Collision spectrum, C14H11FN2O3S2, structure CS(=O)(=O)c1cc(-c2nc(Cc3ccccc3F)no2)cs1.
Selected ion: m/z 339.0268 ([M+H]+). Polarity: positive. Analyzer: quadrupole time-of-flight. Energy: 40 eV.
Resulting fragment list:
190.9636 65
188.9681 605
109.9822 77
109.0451 999 C7H6F+
83.0290 71
81.9874 32 C4H2S+
Collision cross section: 176.1
